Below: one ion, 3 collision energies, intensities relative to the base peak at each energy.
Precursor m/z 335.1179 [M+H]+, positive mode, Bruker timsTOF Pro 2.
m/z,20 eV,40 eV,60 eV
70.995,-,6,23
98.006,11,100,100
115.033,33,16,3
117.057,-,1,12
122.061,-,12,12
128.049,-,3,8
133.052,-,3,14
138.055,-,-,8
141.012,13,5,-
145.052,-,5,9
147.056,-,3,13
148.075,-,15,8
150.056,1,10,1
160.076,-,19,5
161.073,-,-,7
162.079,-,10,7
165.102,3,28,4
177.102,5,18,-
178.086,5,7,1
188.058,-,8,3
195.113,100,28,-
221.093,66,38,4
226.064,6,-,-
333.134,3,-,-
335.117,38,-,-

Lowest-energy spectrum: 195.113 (C10H15N2O2+) on top. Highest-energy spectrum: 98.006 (C4H4NS+) on top.
Interpreted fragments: 221.093 C11H13N2O3+, 195.113 C10H15N2O2+, 177.102 C10H13N2O+, 165.102 C9H13N2O+, 162.079 C9H10N2O+, 160.076 C10H10NO+, 150.056 C8H8NO2+, 148.075 C9H10NO+
Formula: C15H18N4O3S
Suggested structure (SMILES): COc1ccc(C2OCCC2NC(=O)NCc2cscn2)cn1
